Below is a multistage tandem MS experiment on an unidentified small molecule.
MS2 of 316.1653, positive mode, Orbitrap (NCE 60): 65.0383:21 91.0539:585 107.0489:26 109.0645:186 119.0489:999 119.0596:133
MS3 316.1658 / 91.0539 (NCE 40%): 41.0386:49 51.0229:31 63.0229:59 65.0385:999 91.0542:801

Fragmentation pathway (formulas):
C17H22N3O3+, minus C10H15N3O3 gives C7H7+
Q: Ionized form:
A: [M+H]+
Q: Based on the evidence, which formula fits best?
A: C17H21N3O3
Q: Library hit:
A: 1,3-dimethyl-8-(2-methylbenzoyl)-1,3,8-triazaspiro[4.5]decane-2,4-dione
Q: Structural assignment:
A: Cc1ccccc1C(=O)N1CCC2(CC1)C(=O)N(C)C(=O)N2C
